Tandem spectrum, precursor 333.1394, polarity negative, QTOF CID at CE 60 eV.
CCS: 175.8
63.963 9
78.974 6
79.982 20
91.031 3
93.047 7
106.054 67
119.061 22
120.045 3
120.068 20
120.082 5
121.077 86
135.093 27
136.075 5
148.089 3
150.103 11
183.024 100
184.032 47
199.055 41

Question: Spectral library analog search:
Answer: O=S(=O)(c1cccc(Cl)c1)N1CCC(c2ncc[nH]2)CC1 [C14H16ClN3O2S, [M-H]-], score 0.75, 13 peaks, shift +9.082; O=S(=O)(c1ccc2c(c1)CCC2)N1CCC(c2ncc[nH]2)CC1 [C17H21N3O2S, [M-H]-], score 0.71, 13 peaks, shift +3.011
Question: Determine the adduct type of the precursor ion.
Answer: [M-H]-
Question: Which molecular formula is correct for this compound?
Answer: C16H22N4O2S
Question: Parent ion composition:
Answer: C16H21N4O2S-
Question: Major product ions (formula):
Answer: 183.024 C7H7N2O2S-; 121.077 C7H9N2-; 106.054 C6H6N2-
Question: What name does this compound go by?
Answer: 3-{[4-(1H-imidazol-2-yl)piperidin-1-yl]sulfonyl}-N,N-dimethylaniline
Question: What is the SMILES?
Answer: CN(C)c1cccc(S(=O)(=O)N2CCC(c3ncc[nH]3)CC2)c1
